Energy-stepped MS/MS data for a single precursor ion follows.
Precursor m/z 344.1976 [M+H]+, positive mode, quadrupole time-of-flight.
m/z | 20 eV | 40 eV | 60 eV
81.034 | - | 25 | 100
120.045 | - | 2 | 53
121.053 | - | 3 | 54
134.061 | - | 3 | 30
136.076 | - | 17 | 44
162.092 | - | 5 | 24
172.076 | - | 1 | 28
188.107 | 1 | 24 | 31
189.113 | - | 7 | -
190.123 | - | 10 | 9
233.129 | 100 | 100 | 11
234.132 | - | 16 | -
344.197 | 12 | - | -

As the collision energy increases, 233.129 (C13H17N2O2+) gives way to 81.034 (C5H5O+) as the dominant ion.
1. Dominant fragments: 233.129 C13H17N2O2+, 190.123 C12H16NO+, 188.107 C12H14NO+, 172.076 C11H10NO+, 162.092 C10H12NO+, 136.076 C8H10NO+, 134.061 C8H8NO+, 121.053 C7H7NO+
2. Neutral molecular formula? C19H25N3O3
3. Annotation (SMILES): COc1ccccc1N1CCC(CNC(=O)N(C)Cc2ccco2)C1
